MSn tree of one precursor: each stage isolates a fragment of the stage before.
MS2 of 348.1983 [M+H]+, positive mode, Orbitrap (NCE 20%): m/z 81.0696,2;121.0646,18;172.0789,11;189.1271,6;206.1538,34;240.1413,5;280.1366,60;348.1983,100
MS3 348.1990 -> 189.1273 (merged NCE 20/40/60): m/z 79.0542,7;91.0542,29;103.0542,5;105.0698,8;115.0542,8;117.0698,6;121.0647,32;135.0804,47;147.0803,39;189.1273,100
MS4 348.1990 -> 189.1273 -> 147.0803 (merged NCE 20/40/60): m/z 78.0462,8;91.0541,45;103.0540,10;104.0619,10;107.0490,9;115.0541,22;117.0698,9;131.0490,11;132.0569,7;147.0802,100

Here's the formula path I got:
C20H30NO2S+ -(C7H13NOS)-> C13H17O+ -(C3H6)-> C10H11O+
Anyone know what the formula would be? C20H29NO2S
Structure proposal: C1CCCC(c2ccc(OC)cc2)CN1C(=O)CSC1CCCC1
